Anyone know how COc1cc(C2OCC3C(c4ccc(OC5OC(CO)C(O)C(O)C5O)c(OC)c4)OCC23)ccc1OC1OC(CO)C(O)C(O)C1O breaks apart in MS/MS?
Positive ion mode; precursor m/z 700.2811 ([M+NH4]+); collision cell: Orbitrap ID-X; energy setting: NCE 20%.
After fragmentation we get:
# tall
175.0756 / 205.0862 / 235.0967 / 341.1386
# medium
137.0598 / 187.0756 / 323.1281
# short
145.0496 / 180.0868 / 189.0911 / 217.0862 / 271.0966
